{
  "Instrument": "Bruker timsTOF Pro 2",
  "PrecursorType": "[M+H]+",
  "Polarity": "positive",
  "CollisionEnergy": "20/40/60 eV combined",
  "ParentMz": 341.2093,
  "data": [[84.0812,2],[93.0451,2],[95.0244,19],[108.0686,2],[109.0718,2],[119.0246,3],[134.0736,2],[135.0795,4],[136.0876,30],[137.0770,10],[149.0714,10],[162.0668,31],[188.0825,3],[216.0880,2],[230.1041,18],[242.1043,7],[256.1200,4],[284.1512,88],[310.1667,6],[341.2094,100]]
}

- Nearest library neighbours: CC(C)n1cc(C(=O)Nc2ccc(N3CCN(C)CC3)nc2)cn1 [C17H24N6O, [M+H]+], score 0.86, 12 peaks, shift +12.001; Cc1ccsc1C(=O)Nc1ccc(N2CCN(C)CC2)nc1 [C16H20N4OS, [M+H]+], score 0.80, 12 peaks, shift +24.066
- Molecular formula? C18H24N6O
- Formula, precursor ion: C18H25N6O+
- Annotated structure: CN1CCN(c2ccc(NC(=O)c3cnn(CC4CC4)c3)cn2)CC1
